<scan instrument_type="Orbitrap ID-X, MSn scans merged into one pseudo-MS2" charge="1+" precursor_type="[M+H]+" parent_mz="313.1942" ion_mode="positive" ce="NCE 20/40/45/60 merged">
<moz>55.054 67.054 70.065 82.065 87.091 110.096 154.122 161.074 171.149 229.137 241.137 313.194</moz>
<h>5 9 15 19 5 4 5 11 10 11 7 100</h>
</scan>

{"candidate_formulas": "C16H28N2O2S (-0.7 ppm), C11H29ClN6S (+2.0 ppm), C13H29FN2O3S (-4.4 ppm); 13 CHNOPSFCl formulas within 5 ppm", "formula": "C16H28N2O2S", "fragments": "229.137 C11H21N2OS+, 171.149 C9H19N2O+, 161.074 C6H13N2OS+, 82.065 C5H8N+, 70.065 C4H8N+", "diagnostic_ions": "70.065 = pyrrolinium (proline/pyrrolidine immonium)", "smiles": "O=C(CSC1CCCC1)NC1CCN(C2CCOCC2)C1"}
